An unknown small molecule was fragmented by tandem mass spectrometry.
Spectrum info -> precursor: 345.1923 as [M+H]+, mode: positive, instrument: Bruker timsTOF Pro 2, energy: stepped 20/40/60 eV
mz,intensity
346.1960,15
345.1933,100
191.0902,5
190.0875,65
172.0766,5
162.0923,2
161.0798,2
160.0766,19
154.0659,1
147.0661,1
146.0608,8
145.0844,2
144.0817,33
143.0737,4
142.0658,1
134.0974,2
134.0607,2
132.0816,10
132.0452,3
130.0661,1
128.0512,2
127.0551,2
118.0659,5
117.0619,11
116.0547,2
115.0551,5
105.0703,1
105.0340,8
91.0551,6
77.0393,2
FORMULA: C18H24N4O3
SMILES: CN1C(=O)NC2CN(C(=O)c3ccccc3N3CCOCC3)CCC21
